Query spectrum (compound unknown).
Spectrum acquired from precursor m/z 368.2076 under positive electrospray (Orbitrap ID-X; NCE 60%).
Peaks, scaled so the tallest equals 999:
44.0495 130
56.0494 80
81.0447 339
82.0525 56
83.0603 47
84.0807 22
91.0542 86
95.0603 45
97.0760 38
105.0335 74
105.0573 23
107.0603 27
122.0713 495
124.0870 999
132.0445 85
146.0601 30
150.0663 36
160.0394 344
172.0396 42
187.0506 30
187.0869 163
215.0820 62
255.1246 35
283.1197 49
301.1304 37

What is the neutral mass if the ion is [M+H]+? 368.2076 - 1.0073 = 367.2003 Da.
With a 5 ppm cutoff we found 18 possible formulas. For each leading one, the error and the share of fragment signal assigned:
C20H25N5O2 -1.4 ppm, 99%
C11H27FN9O2P -1.7 ppm, 93%
C17H26FN5O3 -4.5 ppm, 95%
Fragment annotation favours C20H25N5O2, with a -1.4 ppm error and RDBE of 11.
Formulas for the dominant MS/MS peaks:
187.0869 C11H11N2O+, loss of C9H15N3O
160.0394 C9H6NO2+, loss of C11H20N4
124.0870 C6H10N3+, loss of C14H16N2O2
122.0713 C6H8N3+, loss of C14H18N2O2
91.0542 C7H7+, loss of C13H19N5O2; benzyl/tropylium
81.0447 C4H5N2+, loss of C16H21N3O2
44.0495 C2H6N+, loss of C18H20N4O2
These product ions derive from O=C(NCc1ccc(C(=O)N2CCCCC2)cc1)N1CCn2cncc2C1, molecular formula C20H25N5O2.
